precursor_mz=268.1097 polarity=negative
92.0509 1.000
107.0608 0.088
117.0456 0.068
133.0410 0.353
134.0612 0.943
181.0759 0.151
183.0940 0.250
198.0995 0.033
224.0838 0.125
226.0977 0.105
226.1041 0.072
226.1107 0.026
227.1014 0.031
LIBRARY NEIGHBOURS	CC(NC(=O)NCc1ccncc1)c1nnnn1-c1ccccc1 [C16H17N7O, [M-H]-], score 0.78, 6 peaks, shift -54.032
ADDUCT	[M-H]-
FORMULA	C15H15N3O2
FRAGMENTS	183.0940 C12H11N2-, 181.0759 C12H9N2-, 134.0612 C8H8NO-, 133.0410 C7H5N2O-, 92.0509 C6H6N-
SMILES	CC(=O)Nc1cccc(C(=O)Nc2ccc(C)cn2)c1
NAME	3-acetamido-N-(5-methylpyridin-2-yl)benzamide
INSTRUMENT	Bruker timsTOF Pro 2
COLLISION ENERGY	40 eV
CCS	170.1
